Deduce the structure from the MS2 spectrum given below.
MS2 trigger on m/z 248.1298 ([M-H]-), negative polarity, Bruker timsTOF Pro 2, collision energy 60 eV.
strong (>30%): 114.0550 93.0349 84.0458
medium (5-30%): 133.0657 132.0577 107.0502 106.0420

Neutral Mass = 249.1365
Formula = C14H19NO3
Groups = amide, phenol, benzene ring
Smiles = CC(Cc1ccc(O)cc1)NC(=O)C1CCOC1
